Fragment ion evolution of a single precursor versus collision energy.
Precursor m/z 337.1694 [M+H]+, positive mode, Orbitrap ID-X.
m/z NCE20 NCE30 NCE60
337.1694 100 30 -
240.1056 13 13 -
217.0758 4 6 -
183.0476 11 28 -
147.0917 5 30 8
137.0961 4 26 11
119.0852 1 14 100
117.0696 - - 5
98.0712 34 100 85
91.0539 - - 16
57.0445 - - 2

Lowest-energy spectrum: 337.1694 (C16H25N4O2S+) on top. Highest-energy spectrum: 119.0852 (C9H11+) on top.
- Fragment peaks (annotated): 240.1056 C12H18NO2S+, 183.0476 C9H11O2S+, 119.0852 C9H11+, 98.0712 C4H8N3+
- Give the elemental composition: C16H24N4O2S
- Write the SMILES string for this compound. Cc1cc(C)c(S(=O)(=O)NCC(C)n2nc(C)nc2C)c(C)c1
